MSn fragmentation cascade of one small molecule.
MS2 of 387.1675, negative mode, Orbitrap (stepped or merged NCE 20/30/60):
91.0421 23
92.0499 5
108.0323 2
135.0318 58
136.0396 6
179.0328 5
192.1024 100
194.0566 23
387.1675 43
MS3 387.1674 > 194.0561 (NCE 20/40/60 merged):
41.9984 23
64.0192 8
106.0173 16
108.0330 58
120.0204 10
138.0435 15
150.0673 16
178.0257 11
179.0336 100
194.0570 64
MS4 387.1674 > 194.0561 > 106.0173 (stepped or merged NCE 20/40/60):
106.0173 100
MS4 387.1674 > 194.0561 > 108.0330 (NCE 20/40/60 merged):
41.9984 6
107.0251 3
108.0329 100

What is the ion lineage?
C19H23N4O5- -(C11H15NO2)-> C8H8N3O3- -(C3H6NO2)-> C5H2N2O-
C19H23N4O5- -(C11H15NO2)-> C8H8N3O3- -(C3H4NO2)-> C5H4N2O-
Adduct	[M-H]-
Formula	C19H24N4O5
Smiles	CCCCOC(=O)c1ccc(NC(=O)CNC(=O)c2cn(C)nc2OC)cc1
